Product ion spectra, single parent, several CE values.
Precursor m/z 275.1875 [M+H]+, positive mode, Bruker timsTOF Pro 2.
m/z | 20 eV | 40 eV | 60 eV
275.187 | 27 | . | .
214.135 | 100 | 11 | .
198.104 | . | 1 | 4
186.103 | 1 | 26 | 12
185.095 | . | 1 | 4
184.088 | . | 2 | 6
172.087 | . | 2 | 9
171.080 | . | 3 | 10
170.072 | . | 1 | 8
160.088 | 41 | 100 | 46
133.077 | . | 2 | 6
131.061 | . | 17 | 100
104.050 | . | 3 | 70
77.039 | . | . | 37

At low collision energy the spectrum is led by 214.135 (C13H16N3+); at high energy, 131.061 (C8H7N2+) takes over.
- Interpreted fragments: 214.135 C13H16N3+, 186.103 C11H12N3+, 160.088 C9H10N3+, 131.061 C8H7N2+, 104.050 C7H6N+
- Neutral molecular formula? C15H22N4O
- Suggested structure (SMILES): Cc1cc(N2CCC(NCCO)CC2)c(C#N)c(C)n1
